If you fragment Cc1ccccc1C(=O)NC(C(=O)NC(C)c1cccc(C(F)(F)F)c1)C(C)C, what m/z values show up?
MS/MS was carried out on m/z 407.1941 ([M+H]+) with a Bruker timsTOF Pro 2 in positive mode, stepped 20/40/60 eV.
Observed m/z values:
91.0545 27 C7H7+
119.0496 100 C8H7O+
173.0576 3 C9H8F3+
190.1236 30
218.1184 27 C13H16NO2+
CCS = 276.5
